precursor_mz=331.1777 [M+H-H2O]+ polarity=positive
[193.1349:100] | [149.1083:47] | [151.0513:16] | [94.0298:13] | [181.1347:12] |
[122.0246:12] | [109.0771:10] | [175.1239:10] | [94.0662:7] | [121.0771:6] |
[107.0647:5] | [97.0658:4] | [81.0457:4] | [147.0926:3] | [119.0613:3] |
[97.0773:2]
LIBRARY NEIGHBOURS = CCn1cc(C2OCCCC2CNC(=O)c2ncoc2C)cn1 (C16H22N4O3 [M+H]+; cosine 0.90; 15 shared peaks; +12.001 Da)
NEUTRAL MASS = 348.1798
FORMULA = C17H24N4O4
SMILES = Cn1ncc(C(=O)O)c1C(=O)N1CCCC(C(=O)N2CCCCC2)C1
NAME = 1-methyl-5-[3-(piperidine-1-carbonyl)piperidine-1-carbonyl]-1H-pyrazole-4-carboxylic acid
INSTRUMENT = Bruker timsTOF Pro 2
COLLISION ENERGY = stepped 20/40/60 eV
CCS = 179.7
